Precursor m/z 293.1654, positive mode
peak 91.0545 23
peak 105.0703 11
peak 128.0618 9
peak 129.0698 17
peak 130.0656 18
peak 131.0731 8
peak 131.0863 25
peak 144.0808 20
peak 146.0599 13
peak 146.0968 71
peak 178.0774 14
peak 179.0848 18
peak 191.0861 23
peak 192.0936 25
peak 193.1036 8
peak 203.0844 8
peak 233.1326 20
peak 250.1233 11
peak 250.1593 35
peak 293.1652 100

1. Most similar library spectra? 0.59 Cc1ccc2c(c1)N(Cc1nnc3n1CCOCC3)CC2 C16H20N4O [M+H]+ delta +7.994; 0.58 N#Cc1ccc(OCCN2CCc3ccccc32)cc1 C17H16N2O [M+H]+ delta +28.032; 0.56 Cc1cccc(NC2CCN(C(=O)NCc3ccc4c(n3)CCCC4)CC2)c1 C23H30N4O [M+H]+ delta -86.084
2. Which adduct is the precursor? [M+H-H2O]+
3. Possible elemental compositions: C12H22N8S (-0.4 ppm), C10H24FN6O2P (+1.4 ppm), C19H22N2O2 (+1.8 ppm), C9H23FN8OS (-4.1 ppm), C12H19FN8O (+6.8 ppm); 26 CHNOPSFCl formulas within 10 ppm
4. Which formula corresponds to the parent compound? C19H22N2O2
5. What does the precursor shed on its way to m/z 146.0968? C9H9NO
6. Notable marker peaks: 91.0545 = benzyl/tropylium
7. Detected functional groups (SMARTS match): alcohol, urea, benzene ring
8. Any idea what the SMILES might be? CC1Cc2ccccc2CN1C(=O)NCc1cccc(CO)c1
9. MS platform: Bruker timsTOF Pro 2
10. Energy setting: 20/40/60 eV combined
11. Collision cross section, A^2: 161.1
